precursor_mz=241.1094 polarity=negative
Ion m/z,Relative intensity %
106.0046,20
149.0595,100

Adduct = [M-H]-
Candidate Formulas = C13H14N4O (-0.3 ppm), C13H22S2 (+1.6 ppm), C8H14F4N4 (+5.0 ppm), C6H19N4O4P (+9.4 ppm), C7H16F2N4O3 (-9.8 ppm); 13 CHNOPSFCl formulas within 10 ppm
Formula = C13H14N4O
Smiles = CCCc1nc(C#N)c(NCc2cccnc2)o1
Instrument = Bruker timsTOF Pro 2
Collision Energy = 20 eV
Ccs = 161.4
